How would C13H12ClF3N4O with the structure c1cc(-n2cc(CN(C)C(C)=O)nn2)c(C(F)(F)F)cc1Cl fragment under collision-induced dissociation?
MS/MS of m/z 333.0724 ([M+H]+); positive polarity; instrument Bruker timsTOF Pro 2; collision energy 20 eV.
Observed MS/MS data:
74.0607(7) | 182.0169(3) | 212.0078(50) | 220.0137(2) | 222.0302(5) | 223.0449(3) | 232.0136(48) | 243.0496(30) | 248.0314(3) | 263.0561(91) | 291.0622(100) | 305.0663(20) | 333.0729(26)
